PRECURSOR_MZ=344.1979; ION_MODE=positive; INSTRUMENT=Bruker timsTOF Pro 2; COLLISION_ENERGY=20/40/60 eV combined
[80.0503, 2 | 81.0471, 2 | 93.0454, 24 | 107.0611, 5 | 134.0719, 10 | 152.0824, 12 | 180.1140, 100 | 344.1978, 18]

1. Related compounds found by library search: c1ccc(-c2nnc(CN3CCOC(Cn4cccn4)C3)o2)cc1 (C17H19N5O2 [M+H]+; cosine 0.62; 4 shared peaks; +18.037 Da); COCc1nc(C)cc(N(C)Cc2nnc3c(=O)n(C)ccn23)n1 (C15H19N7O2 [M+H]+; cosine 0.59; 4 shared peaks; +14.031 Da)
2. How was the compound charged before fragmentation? [M+H]+
3. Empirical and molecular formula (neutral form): C19H25N3O3
4. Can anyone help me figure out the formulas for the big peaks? 180.1140 C9H14N3O+; 152.0824 C7H10N3O+; 134.0719 C7H8N3+; 107.0611 C6H7N2+; 93.0454 C5H5N2+
5. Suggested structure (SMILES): CCOCc1nc(C)cc(N2CC3(CCOCC3)C2c2ccco2)n1
